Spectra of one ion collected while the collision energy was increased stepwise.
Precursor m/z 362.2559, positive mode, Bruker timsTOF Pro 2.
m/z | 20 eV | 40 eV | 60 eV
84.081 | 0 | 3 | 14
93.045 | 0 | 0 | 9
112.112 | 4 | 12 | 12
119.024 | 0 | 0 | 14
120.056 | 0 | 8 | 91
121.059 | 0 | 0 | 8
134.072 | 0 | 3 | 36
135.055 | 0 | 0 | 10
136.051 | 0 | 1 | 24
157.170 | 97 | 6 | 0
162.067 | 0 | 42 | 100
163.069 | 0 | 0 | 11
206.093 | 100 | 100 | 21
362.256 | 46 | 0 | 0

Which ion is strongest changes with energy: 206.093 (C10H12N3O2+) at the low end, 162.067 (C8H8N3O+) at the high end.
What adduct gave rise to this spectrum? [M+H]+. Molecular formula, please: C19H31N5O2. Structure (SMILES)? N(CC)(CCCN1CCCC1)C(=O)Nc1cccnc1N1CCOCC1.
